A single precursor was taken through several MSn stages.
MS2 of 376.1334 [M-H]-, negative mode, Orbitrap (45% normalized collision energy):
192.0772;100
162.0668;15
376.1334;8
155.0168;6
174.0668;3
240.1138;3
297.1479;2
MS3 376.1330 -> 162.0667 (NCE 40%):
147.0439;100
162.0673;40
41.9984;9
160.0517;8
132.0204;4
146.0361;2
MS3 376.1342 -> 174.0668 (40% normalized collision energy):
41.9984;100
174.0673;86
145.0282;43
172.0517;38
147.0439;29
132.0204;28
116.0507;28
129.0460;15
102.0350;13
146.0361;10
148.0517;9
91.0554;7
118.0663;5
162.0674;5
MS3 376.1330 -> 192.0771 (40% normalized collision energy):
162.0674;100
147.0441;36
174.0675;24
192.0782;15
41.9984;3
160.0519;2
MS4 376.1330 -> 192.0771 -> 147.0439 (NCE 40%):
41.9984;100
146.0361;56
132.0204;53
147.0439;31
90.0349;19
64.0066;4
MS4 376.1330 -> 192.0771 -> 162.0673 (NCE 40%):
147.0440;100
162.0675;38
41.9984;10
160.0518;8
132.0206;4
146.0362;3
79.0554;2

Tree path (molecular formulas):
C18H22N3O4S- -(C10H14O3S)-> C8H8N3O-
C18H22N3O4S- -(C9H14O3S)-> C9H8N3O-
C18H22N3O4S- -(C9H12O2S)-> C9H10N3O2- -(C2H5O)-> C7H5N3O-
C18H22N3O4S- -(C9H12O2S)-> C9H10N3O2- -(CH2O)-> C8H8N3O-
Formula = C18H23N3O4S
Smiles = CCc1ccc(S(C)(=O)=O)cc1C(=O)Nc1cc(C2CCOCC2)[nH]n1
